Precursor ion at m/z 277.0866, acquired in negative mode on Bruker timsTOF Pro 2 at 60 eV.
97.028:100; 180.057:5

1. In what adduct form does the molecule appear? [M-H]-
2. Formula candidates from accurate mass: C13H15ClN4O (+1.6 ppm), C7H16F2N2O7 (+4.7 ppm), C12H19ClO5 (+6.4 ppm), C11H19O6P (+7.0 ppm); 35 CHNOPSFCl formulas within 10 ppm
3. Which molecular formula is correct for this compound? C13H15ClN4O
4. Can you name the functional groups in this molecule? aniline nitrogen; benzene ring; aryl chloride
5. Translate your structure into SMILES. O=c1nc(CN2CCCCc3c(Cl)cccc32)[nH][nH]1
6. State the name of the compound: 5-[(6-chloro-2,3,4,5-tetrahydro-1H-1-benzazepin-1-yl)methyl]-2,3-dihydro-1H-1,2,4-triazol-3-one
